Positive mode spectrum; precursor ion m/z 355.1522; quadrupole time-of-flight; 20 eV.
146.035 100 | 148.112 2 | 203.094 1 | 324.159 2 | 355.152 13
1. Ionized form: [M+H]+
2. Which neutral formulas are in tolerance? C19H21F3O3 (+1.8 ppm), C17H18N6O3 (+2.5 ppm), C13H23F5O5 (-4.6 ppm); 71 CHNOPSFCl formulas within 10 ppm
3. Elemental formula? C17H18N6O3
4. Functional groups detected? amide, morpholine, pyrazole, pyrimidine
5. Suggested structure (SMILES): CC1CN(C(=O)c2cnn3cccnc23)CC(c2nc(C3CC3)no2)O1
6. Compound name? (2R,6R)-2-(3-cyclopropyl-1,2,4-oxadiazol-5-yl)-6-methyl-4-{pyrazolo[1,5-a]pyrimidine-3-carbonyl}morpholine
